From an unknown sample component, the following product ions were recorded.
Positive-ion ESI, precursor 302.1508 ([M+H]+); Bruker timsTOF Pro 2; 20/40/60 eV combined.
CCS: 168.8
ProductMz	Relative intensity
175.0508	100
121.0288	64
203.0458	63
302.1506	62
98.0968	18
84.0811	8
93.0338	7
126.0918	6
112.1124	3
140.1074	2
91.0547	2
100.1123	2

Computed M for [M+H]+: 302.1508 - 1.0073 = 301.1435
Tolerance 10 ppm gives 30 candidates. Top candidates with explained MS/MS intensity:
C8H21ClFN7O2 +2.0 ppm, 71%
C16H19N3O3 +2.9 ppm, 100%
C11H20ClN7O +5.8 ppm, 54%
Assigned: C16H19N3O3; ppm error +2.9; rings + double bonds 9.
Sub-formulas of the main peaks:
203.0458 C10H7N2O3+, loss of C6H13N
175.0508 C9H7N2O2+, loss of C7H13NO
126.0918 C7H12NO+, loss of C9H8N2O2
112.1124 C7H14N+, loss of C9H6N2O3
98.0968 C6H12N+, loss of C10H8N2O3
93.0338 C6H5O+, loss of C10H15N3O2
84.0811 C5H10N+, loss of C11H10N2O3
Annotation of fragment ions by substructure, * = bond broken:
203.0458 *C(=O)COc1ccccc1-c1nnco1
175.0508 *COc1ccccc1-c1nnco1
126.0918 *C(=O)N1CCCCCC1
98.0968 *N1CCCCCC1
In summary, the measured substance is O=C(COc1ccccc1-c1nnco1)N1CCCCCC1, of composition C16H19N3O3.
